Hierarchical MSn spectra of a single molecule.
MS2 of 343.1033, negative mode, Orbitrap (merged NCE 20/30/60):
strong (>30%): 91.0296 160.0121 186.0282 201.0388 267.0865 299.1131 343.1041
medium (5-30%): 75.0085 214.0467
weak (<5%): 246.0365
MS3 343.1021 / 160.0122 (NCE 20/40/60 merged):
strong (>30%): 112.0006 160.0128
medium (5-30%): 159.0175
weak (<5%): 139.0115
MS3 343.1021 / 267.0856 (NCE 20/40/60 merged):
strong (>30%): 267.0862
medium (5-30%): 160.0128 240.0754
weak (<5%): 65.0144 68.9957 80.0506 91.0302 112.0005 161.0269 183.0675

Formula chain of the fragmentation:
C14H14F3N4O3-, minus C2H4O3 gives C12H10F3N4-
Question: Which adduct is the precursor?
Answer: [M-H]-
Question: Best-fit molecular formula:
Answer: C14H15F3N4O3
Question: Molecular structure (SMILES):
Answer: COCC1(C(=O)O)CCN(c2nccn3nc(C(F)(F)F)cc23)C1
